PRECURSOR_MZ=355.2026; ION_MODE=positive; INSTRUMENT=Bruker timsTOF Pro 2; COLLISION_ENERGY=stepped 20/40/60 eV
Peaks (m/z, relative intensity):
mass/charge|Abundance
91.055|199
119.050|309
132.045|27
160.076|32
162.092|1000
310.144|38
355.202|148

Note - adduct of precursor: [M+H]+
What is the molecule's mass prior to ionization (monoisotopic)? 354.1943
Precursor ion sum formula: C21H27N2O3+
For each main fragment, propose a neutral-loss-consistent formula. 310.144 C19H20NO3+, 162.092 C10H12NO+, 160.076 C10H10NO+, 119.050 C8H7O+, 91.055 C7H7+
Label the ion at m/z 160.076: C10H10NO+
What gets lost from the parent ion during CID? C2H7N (dimethylamine or ethylamine) to 310.144
Identify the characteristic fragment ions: 91.055 = benzyl/tropylium
Give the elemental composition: C21H26N2O3
How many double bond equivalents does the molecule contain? 10
Which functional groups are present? amide; methoxy; tertiary amine; benzene ring; morpholine
Any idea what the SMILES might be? COc1cccc(C2CN(C(=O)c3ccccc3CN(C)C)CCO2)c1
Any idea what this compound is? ({2-[2-(3-methoxyphenyl)morpholine-4-carbonyl]phenyl}methyl)dimethylamine
